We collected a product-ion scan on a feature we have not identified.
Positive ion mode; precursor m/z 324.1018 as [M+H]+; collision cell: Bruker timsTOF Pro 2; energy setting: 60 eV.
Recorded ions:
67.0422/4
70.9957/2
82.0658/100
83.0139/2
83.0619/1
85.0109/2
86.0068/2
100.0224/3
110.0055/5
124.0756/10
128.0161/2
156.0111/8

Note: [M+H]+ assumed; M = 324.1018 - 1.0073 = 323.0945 Da.
A 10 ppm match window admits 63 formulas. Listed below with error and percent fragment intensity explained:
C14H17N3O4S +1.7 ppm, 100%
C11H18FN3O5S -1.8 ppm, 100%
C9H12F3N7O3 -2.6 ppm, 100%
C9H18ClN7O2S +4.3 ppm, 100%
Candidates C14H17N3O4S and C9H12F3N7O3 explain the spectrum equally; C14H17N3O4S is correct (+1.7 ppm, RDBE 8).
Observed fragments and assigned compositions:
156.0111 C6H6NO2S+, loss of C8H12N2O2
124.0756 C7H10NO+, loss of C7H8N2O3S
110.0055 C5H4NS+, loss of C9H14N2O4
100.0224 C4H6NS+, loss of C10H12N2O4
82.0658 C5H8N+, loss of C9H10N2O4S
67.0422 C4H5N+, loss of C10H13N2O4S
Parts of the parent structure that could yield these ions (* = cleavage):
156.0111 *Cc1nc(C)c(C(=O)O)s1
124.0756 *C(C)c1c(C)noc1C
110.0055 *Cc1nc(C)c(*)s1
100.0224 *c1nc(C)c(*)s1
So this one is 2-{[2-(3,5-dimethyl-1,2-oxazol-4-yl)propanamido]methyl}-4-methyl-1,3-thiazole-5-carboxylic acid, C14H17N3O4S, with SMILES Cc1nc(CNC(=O)C(C)c2c(C)noc2C)sc1C(=O)O.
